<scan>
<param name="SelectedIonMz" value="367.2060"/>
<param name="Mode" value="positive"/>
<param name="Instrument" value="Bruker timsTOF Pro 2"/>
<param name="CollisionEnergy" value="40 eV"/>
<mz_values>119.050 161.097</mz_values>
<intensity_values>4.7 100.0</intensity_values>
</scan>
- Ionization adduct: [M+H]+
- Formulas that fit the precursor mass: C16H28F6O2 (-1.7 ppm), C19H30N2O3S (+2.8 ppm), C10H27N10O3P (-4.9 ppm), C21H28F2O3 (-5.3 ppm), C24H30OS (-8.2 ppm); 48 CHNOPSFCl formulas within 10 ppm
- Based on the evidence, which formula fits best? C19H30N2O3S
- Major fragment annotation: 161.097 C11H13O+, 119.050 C8H7O+
- Compound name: N-[(2,2-dimethyl-2,3-dihydro-1-benzofuran-5-yl)methyl]-1-(2-methanesulfonylethyl)piperidin-4-amine
- Structure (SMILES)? CC1(C)Cc2cc(CNC3CCN(CCS(C)(=O)=O)CC3)ccc2O1
